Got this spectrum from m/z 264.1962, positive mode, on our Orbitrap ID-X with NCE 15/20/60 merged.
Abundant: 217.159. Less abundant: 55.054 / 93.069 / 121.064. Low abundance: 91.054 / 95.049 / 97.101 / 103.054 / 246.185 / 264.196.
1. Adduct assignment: [M+H]+
2. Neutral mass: 263.1885
3. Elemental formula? C16H25NO2
4. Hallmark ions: 91.054 = benzyl/tropylium
5. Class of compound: Benzenoids > Phenol ethers
6. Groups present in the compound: alcohol; primary amine; benzene ring
7. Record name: Emixustat
8. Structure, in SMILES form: NCCC(O)c1cccc(OCC2CCCCC2)c1
